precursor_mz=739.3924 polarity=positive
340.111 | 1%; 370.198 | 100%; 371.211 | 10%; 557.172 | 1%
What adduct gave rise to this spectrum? [2M+H]+
Which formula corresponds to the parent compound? C18H23N7O2
Main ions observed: 370.198 C18H24N7O2+
Which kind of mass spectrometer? Bruker timsTOF Pro 2
Energy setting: 40 eV
Collision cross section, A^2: 294.1
